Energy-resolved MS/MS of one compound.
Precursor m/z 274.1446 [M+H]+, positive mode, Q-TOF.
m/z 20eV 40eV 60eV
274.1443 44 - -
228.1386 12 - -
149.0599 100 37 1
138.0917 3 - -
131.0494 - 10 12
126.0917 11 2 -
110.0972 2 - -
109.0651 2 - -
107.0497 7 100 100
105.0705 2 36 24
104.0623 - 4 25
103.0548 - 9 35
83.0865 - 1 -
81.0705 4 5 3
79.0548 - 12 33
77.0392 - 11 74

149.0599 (C9H9O2+) dominates at low energy and 107.0497 (C7H7O+) at high energy.
Predicted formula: C16H19NO3. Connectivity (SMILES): O=C(O)Cc1ccc(CNC(=O)C2CC=CCC2)cc1.
